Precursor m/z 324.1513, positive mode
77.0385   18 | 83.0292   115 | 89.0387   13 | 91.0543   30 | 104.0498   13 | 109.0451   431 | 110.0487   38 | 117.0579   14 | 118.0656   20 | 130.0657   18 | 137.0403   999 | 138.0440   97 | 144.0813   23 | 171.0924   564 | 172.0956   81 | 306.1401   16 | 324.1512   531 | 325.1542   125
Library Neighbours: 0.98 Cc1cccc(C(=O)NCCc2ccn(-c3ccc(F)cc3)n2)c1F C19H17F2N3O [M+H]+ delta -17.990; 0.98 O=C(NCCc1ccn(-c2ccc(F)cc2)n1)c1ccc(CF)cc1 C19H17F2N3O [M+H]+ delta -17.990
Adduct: [M+H]+
Formula: C19H18FN3O
Fragments: 137.0403 C8H6FO+, 109.0451 C7H6F+
Rdbe: 12
Smiles: Cc1cccc(C(=O)NCCc2ccn(-c3ccccc3)n2)c1F
Name: 2-fluoro-3-methyl-N-[2-(1-phenyl-1H-pyrazol-3-yl)ethyl]benzamide
Instrument: Bruker timsTOF Pro 2
Collision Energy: stepped 20/40/60 eV
Ccs: 175.9
